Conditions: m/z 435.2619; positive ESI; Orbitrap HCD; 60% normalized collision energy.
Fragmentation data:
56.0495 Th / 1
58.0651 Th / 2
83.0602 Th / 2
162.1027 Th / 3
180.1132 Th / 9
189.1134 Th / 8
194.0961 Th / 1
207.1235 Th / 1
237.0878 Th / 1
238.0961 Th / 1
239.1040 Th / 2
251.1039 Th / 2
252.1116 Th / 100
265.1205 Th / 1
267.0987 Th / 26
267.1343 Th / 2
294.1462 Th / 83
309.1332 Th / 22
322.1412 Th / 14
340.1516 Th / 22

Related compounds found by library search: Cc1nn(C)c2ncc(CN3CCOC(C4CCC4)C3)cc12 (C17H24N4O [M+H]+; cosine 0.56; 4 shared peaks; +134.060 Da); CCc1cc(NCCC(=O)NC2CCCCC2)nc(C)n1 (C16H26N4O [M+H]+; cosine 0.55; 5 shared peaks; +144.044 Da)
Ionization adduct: [M+H]+
Chemical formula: C23H30N8O
Ion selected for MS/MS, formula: C23H31N8O+
Exercise: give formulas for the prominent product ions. 322.1412 C16H16N7O+, 309.1332 C15H15N7O+, 294.1462 C15H16N7+, 189.1134 C10H13N4+
Proposed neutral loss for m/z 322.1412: C7H15N
double_bond_equivalents: 13
Which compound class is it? Organoheterocyclic compounds > Diazinanes > Piperazines
Structural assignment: CN(C)C(=O)c1cc2cnc(Nc3ccc(N4CCNCC4)cn3)nc2n1C1CCCC1
Molecule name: Ribociclib
